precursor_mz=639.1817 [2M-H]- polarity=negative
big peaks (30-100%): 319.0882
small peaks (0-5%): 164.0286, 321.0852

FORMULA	C14H16N4O3S
SMILES	Cn1cc(-c2ncc(C(=O)N3CCCC(C(=O)O)C3)s2)cn1
INSTRUMENT	Bruker timsTOF Pro 2
COLLISION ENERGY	20 eV
CCS	236.6
